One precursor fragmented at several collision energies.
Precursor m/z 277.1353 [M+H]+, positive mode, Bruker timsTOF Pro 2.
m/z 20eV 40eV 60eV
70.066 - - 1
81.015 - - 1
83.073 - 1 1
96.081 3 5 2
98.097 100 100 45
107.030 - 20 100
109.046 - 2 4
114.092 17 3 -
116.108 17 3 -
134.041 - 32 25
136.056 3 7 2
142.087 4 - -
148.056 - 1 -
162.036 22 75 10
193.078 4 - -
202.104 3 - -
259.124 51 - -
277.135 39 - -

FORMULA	C15H17FN2O2
NAME	4-fluoro-N-[(1R,2R)-2-hydroxycyclopentyl]-N-methyl-1H-indole-2-carboxamide
SMILES	CN(C(=O)c1cc2c(F)cccc2[nH]1)C1CCCC1O
